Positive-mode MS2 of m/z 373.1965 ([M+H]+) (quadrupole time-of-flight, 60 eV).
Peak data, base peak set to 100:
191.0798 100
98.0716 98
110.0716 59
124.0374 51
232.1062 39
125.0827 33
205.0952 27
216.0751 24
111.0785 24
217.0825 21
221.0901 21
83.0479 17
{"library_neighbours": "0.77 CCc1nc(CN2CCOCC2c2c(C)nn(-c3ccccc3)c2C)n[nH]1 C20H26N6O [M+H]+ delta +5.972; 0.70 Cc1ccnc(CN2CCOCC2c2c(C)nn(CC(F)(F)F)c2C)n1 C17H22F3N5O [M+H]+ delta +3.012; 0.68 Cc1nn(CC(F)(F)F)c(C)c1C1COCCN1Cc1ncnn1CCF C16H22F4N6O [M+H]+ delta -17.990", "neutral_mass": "372.1885", "formula": "C16H23F3N6O", "fragments": "232.1062 C10H13F3N3+; 221.0901 C9H12F3N2O+; 216.0751 C9H9F3N3+; 205.0952 C9H12F3N2+; 191.0798 C8H10F3N2+; 125.0827 C5H9N4+; 110.0716 C5H8N3+; 98.0716 C4H8N3+", "groups": "tertiary amine; morpholine; pyrazole; trifluoromethyl", "smiles": "CCc1nc(CN2CCOCC2c2c(C)nn(CC(F)(F)F)c2C)n[nH]1"}
